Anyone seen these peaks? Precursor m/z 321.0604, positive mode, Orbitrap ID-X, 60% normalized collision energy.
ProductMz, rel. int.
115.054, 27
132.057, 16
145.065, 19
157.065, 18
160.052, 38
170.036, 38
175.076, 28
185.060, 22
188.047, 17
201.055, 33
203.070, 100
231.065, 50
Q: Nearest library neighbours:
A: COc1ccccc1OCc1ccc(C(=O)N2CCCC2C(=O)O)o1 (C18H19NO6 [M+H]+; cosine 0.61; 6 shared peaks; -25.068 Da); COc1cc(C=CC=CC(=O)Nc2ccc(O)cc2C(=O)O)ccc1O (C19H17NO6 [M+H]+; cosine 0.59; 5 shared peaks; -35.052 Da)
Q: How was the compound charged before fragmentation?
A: [M+H]+
Q: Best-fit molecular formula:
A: C15H12O8
Q: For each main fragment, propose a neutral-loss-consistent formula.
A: 231.065 C13H11O4+; 203.070 C12H11O3+; 201.055 C12H9O3+; 185.060 C12H9O2+
Q: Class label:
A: Benzoic acids and derivatives
Q: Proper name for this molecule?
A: alternarian acid
Q: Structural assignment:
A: COc1cc(O)c(C(=O)O)c(-c2c(C)cc(C(=O)O)oc2=O)c1
Q: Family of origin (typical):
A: Pleosporaceae
